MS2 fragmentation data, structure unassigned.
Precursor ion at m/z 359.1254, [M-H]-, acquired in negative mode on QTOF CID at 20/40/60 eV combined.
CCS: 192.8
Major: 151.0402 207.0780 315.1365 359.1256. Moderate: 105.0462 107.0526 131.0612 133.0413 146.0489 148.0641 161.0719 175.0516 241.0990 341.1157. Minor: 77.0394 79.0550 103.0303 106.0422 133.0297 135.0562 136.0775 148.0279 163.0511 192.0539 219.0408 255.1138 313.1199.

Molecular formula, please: C18H20N2O6
Propose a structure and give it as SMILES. c1c(NC(=O)C2CC=CCC2C(=O)O)ccc(N2CCOC2=O)c1OC
